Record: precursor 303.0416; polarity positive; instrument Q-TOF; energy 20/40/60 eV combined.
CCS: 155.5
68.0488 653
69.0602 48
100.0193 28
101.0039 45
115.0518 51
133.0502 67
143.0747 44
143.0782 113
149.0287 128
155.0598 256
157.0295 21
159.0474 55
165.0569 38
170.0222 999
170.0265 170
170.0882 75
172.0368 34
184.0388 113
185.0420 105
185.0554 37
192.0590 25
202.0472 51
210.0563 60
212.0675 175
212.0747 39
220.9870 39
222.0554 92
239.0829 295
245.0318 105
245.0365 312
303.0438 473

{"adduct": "[M+H]+", "candidate_formulas": "C7H13ClFN4O4P (-1.2 ppm), C12H9F3N2O2S (+2.1 ppm), C11H11ClF4O3 (+3.4 ppm), C9H8ClF5N4 (-4.8 ppm); 69 CHNOPSFCl formulas within 10 ppm", "formula": "C12H9F3N2O2S", "smiles": "FC(F)(F)c1ccc(S(=O)(=O)N(C)CC#C)c(C#N)c1"}
